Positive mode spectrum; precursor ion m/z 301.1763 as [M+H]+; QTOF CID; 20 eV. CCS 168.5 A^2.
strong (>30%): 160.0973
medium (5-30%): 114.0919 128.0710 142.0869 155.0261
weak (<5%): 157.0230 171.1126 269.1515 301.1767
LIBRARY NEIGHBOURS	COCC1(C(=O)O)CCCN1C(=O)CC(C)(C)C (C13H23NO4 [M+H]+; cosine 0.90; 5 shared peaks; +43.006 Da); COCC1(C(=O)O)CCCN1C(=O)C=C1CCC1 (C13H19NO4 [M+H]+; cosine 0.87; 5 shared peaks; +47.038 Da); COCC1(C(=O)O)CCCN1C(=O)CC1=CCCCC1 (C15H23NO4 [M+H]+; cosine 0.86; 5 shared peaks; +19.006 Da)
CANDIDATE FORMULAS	C20H22F2 (+0.2 ppm), C14H24N2O5 (+1.7 ppm), C11H25FN2O6 (-2.1 ppm), C17H29ClS (+3.9 ppm), C9H25ClN6O3 (+4.5 ppm); 20 CHNOPSFCl formulas within 10 ppm
FORMULA	C14H24N2O5
FRAGMENTS	160.0973 C7H14NO3+, 142.0869 C7H12NO2+, 128.0710 C6H10NO2+, 114.0919 C6H12NO+
SMILES	COCC1(C(=O)O)CCCN1C(=O)CNC(=O)C(C)(C)C
